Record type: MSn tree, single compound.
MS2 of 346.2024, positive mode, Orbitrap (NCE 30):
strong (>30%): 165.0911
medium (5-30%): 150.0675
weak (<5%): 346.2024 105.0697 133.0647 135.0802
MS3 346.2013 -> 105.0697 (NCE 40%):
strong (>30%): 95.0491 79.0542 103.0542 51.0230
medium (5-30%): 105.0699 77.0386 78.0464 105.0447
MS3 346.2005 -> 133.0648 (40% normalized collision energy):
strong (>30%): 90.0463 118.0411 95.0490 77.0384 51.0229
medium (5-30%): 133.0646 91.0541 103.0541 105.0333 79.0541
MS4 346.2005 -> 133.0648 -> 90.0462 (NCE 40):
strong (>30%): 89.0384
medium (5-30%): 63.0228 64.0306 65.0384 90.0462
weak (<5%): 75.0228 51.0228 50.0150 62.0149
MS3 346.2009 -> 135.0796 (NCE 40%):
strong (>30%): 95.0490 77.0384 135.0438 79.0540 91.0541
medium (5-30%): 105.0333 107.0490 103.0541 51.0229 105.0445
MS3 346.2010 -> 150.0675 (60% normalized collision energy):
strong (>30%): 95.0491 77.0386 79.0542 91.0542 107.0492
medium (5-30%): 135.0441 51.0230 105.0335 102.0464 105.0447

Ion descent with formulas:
C20H28NO4+ -(C12H19NO4)-> C8H9+
C20H28NO4+ -(C11H19NO3)-> C9H9O+ -(C2H3O)-> C7H6+
C20H28NO4+ -(C11H17NO3)-> C9H11O+
C20H28NO4+ -(C11H18NO2)-> C9H10O2+
1. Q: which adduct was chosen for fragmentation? [M+H]+
2. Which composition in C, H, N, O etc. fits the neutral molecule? C20H27NO4
3. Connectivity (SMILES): COc1ccc(CCNCC(O)COc2cccc(C)c2)cc1OC
4. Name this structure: Bevantolol
